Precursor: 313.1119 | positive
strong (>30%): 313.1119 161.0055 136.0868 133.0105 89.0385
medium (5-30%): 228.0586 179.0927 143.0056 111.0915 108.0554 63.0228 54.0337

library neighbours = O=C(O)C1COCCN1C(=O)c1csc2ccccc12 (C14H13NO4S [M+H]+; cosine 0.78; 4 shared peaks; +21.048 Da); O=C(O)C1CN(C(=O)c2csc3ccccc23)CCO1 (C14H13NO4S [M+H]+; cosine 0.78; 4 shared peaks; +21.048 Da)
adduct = [M+H]+
candidate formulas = C16H16N4OS (+0.5 ppm), C15H18ClFN2O2 (+1.7 ppm), C14H21N2O2PS (-4.8 ppm); 24 CHNOPSFCl formulas within 5 ppm
formula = C16H16N4OS
fragments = 179.0927 C8H11N4O+, 161.0055 C9H5OS+, 136.0868 C7H10N3+, 133.0105 C8H5S+, 111.0915 C6H11N2+, 108.0554 C5H6N3+
smiles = CCn1ncc(C=NNC(=O)c2csc3ccccc23)c1C
instrument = Orbitrap ID-X, MSn scans merged into one pseudo-MS2
collision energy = stepped or merged NCE 20/30/40/60
